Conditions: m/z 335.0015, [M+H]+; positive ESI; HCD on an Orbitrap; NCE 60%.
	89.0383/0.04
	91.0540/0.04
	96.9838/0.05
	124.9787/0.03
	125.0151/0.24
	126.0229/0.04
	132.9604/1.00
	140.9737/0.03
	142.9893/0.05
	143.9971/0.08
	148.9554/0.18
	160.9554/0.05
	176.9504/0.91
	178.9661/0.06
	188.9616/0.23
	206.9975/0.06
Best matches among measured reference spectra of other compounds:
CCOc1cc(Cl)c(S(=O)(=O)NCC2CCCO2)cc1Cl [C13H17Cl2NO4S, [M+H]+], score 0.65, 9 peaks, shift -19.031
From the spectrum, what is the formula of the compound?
C12H12Cl2N2O3S
Formula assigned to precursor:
C12H13Cl2N2O3S+
Major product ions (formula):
160.9554 C6H3Cl2O+, 132.9604 C5H3Cl2+, 125.0151 C7H6Cl+
Are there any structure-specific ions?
125.0151 = chlorobenzyl
In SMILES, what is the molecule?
CCOc1cc(Cl)c(S(=O)(=O)n2ccnc2C)cc1Cl
